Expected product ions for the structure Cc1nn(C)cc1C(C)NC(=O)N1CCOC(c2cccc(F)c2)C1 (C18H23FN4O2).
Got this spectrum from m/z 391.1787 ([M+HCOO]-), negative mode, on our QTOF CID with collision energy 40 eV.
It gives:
84.0444 10
137.0406 75
150.0721 100
180.0821 20
